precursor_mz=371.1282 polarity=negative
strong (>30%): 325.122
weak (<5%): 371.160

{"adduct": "[M+HCOO]-", "candidate_formulas": "C15H22N2O4S (-0.1 ppm), C14H20FN4O2P (-2.4 ppm), C10H17F3N6O3 (-4.4 ppm); 25 CHNOPSFCl formulas within 5 ppm", "formula": "C15H22N2O4S", "fragments": "325.122 C15H21N2O4S-", "smiles": "CC(C)Cc1cc(C(=O)NC2(C)CCS(=O)(=O)C2)cc(=O)[nH]1", "instrument": "Orbitrap ID-X", "collision_energy": "NCE 15"}
